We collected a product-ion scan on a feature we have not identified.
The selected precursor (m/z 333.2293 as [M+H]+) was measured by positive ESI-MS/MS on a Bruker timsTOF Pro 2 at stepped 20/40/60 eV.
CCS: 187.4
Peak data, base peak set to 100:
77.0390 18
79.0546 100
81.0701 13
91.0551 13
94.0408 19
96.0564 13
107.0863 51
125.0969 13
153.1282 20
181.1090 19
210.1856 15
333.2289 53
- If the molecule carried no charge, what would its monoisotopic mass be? 332.2212
- Which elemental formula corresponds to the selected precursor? C18H29N4O2+
- Can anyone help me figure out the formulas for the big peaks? 210.1856 C13H24NO+; 181.1090 C8H13N4O+; 153.1282 C10H17O+; 125.0969 C8H13O+; 107.0863 C8H11+; 94.0408 C4H4N3+; 79.0546 C6H7+; 77.0390 C6H5+
- What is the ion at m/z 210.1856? C13H24NO+
- From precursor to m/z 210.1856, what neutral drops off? C5H5N3O
- Elemental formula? C18H28N4O2
- Total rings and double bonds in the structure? 7
- Substructures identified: amide, aniline nitrogen
- Assigned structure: C(=O)(c1nccnc1N)N(CCC)C1CC(OCC)C12CCCC2
